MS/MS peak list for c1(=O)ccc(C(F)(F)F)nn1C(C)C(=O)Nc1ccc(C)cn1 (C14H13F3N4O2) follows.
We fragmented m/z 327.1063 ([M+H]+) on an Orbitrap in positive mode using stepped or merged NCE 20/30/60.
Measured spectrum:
strong (>30%): 109.0758 165.0270 191.0426 219.0375 327.1059
weak (<5%): 110.0600 163.0864 309.0960
